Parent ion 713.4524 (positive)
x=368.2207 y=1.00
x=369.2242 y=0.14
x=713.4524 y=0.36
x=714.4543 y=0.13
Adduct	[2M+Na]+
Neutral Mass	345.2304
Formula	C21H31NO3
Instrument	Bruker timsTOF Pro 2
Collision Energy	20 eV
Ccs	273.6
